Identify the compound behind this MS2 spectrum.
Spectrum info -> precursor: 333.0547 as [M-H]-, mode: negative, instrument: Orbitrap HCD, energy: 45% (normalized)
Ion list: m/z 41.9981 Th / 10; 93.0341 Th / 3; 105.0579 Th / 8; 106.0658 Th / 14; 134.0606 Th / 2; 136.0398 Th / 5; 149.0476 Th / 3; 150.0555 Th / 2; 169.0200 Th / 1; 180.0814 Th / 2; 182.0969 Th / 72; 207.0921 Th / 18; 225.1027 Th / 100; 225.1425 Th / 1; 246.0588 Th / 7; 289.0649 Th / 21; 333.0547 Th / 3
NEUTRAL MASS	334.0623
PRECURSOR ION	C15H13N2O5S-
FRAGMENTS	289.0649 C14H13N2O3S-; 106.0658 C7H8N-; 41.9981 CNO-
NEUTRAL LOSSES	CO2 (carbon dioxide) to 289.0649
DIAGNOSTIC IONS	41.9981 = cyanate
FORMULA	C15H14N2O5S
RDBE	10
GROUPS	carboxylic acid, amide, aniline nitrogen, sulfonamide, benzene ring
SMILES	Cc1cc(NS(=O)(=O)c2ccc(C(N)=O)cc2)ccc1C(=O)O
